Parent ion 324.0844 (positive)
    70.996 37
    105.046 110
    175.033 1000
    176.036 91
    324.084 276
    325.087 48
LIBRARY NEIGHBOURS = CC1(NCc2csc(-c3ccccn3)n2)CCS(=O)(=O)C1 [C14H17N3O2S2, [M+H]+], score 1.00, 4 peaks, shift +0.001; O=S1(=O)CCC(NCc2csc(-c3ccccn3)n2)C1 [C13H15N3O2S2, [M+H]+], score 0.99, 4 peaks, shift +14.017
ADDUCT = [M+H]+
FORMULA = C14H17N3O2S2
FRAGMENTS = 175.033 C9H7N2S+, 70.996 C3H3S+
SMILES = O=S1(=O)CCCC1CNCc1csc(-c2ccccn2)n1
NAME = 2-[({[2-(pyridin-2-yl)-1,3-thiazol-4-yl]methyl}amino)methyl]-1lambda6-thiolane-1,1-dione
INSTRUMENT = Bruker timsTOF Pro 2
COLLISION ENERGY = stepped 20/40/60 eV
CCS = 166.6
